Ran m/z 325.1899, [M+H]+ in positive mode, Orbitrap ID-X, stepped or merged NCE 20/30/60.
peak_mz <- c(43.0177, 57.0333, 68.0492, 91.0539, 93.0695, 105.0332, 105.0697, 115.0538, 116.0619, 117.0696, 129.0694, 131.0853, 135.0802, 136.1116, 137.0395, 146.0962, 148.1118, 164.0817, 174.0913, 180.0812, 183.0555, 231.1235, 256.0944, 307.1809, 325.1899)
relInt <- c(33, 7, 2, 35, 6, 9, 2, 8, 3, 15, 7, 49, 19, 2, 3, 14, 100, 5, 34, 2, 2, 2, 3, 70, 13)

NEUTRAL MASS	324.1838
FRAGMENTS	307.1809 C20H23N2O+; 174.0913 C11H12NO+; 148.1118 C10H14N+; 131.0853 C10H11+; 91.0539 C7H7+
NEUTRAL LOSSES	H2O (water) to 307.1809
DIAGNOSTIC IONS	91.0539 = benzyl/tropylium
FORMULA	C20H24N2O2
RDBE	10
GROUPS	alcohol; urea; benzene ring; pyrrolidine
SMILES	CC(O)c1ccc(CNC(=O)N2CCC(c3ccccc3)C2)cc1
